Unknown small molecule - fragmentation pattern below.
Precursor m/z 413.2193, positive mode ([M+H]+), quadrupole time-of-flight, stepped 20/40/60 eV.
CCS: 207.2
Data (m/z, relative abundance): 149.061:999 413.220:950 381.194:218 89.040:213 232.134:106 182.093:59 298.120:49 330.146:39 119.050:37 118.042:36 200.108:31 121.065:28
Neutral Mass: 412.2111
Precursor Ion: C22H29N4O4+
Fragments: 381.194 C21H25N4O3+; 149.061 C9H9O2+; 89.040 C7H5+
Neutral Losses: CH4O (methanol) to 381.194
Formula: C22H28N4O4
Rdbe: 11
Groups: amide; methoxy; aniline nitrogen; benzene ring; piperidine; morpholine
Name: 2-{1-[4-(methoxymethyl)benzoyl]piperidin-3-yl}-5-(morpholin-4-yl)-2,3-dihydropyridazin-3-one
Smiles: COCc1ccc(C(=O)N2CCCC(n3ncc(N4CCOCC4)cc3=O)C2)cc1
